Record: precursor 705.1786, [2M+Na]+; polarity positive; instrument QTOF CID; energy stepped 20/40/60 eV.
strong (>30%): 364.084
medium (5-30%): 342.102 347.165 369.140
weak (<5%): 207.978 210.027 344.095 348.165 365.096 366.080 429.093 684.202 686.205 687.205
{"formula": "C15H19NO6S"}
